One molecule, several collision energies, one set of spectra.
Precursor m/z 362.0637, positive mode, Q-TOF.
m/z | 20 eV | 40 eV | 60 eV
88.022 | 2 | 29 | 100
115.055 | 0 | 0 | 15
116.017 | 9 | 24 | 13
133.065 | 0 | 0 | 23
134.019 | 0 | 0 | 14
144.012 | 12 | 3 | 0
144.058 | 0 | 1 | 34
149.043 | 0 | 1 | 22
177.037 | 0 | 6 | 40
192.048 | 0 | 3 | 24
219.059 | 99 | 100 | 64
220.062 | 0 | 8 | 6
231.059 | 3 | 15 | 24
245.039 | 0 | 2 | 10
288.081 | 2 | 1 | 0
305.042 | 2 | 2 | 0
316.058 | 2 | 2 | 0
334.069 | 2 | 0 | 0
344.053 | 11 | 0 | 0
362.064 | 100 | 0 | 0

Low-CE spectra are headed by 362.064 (C16H16N3O3S2+); high-CE spectra are headed by 88.022 (C3H6NS+).
- How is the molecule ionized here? [M+H]+
- Key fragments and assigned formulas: 344.053 C16H14N3O2S2+, 245.039 C12H9N2O2S+, 231.059 C12H11N2OS+, 219.059 C11H11N2OS+, 144.012 C5H6NO2S+, 116.017 C4H6NOS+, 88.022 C3H6NS+
- Proposed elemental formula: C16H15N3O3S2
- SMILES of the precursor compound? O=C(CN1CSCC1=O)Nc1nc(-c2ccc3c(c2)CCO3)cs1
